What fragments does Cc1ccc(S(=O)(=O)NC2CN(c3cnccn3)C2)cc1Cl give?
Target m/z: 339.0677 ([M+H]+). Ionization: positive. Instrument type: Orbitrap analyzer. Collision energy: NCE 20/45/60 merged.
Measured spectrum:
strong: 108.0553 / 339.0675
medium: 81.0444 / 97.0393 / 107.0601 / 120.0554 / 122.0710 / 125.0150 / 134.0710 / 153.0212 / 188.9771
weak: 121.0632
